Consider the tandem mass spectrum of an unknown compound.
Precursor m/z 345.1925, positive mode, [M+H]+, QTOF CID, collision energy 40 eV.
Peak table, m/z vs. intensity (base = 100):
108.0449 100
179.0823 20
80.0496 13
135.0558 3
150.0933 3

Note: [M+H]+ assumed; M = 345.1925 - 1.0073 = 344.1852 Da.
43 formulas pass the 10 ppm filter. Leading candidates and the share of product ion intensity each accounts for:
C11H24N10OS -0.9 ppm, 100%
C18H24N4O3 +1.1 ppm, 100%
C15H25FN4O4 -2.2 ppm, 100%
C13H25ClN8O +3.6 ppm, 100%
Candidate C18H24N4O3 preferred (+1.1 ppm, RDBE 9); candidates such as C11H24N10OS achieve the same coverage only with more heteroatom kinds.
Interpretation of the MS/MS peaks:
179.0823 C9H11N2O2+, loss of C9H14N2O
135.0558 C7H7N2O+, loss of C11H18N2O2
108.0449 C6H6NO+, loss of C12H19N3O2
80.0496 C5H6N+, loss of C13H19N3O3
Compound: CC(C)Oc1ncccc1CNC(=O)c1n[nH]c2c1CC(C)OC2C; Formula: C18H24N4O3
